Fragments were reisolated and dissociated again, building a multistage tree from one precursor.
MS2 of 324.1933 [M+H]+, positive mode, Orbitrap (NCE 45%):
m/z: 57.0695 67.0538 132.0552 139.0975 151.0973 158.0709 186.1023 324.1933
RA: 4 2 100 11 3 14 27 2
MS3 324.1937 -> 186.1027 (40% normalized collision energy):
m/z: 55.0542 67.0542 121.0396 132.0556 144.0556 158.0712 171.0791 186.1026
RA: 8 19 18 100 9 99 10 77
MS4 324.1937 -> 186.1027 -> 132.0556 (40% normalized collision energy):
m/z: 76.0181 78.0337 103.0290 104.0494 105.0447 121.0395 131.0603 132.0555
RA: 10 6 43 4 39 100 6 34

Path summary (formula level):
C17H22N7+ -(C6H10N4)-> C11H12N3+ -(C4H6)-> C7H6N3+
What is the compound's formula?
C17H21N7
Give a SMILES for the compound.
C1(Nc2cc(N(C)C)ncn2)CCN(c2cc(C#N)ccn2)CC1
